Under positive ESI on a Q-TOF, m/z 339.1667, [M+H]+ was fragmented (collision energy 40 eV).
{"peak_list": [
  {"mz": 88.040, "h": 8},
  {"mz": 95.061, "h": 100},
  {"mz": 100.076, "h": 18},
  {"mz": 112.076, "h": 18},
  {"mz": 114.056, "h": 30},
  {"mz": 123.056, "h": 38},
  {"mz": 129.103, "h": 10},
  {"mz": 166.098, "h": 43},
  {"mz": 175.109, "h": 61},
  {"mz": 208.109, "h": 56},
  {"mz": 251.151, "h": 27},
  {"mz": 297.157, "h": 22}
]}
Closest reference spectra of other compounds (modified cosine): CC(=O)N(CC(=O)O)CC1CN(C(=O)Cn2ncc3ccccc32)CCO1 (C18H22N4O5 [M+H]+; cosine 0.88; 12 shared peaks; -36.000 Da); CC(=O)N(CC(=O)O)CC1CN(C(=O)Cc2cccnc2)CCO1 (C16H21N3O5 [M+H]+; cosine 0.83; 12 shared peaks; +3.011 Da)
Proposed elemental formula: C15H22N4O5
Deduce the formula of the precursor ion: C15H23N4O5+
Product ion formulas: 208.109 C10H14N3O2+, 175.109 C7H15N2O3+, 95.061 C5H7N2+
What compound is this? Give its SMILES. CC(=O)N(CC(=O)O)CC1CN(C(=O)Cn2cc(C)cn2)CCO1
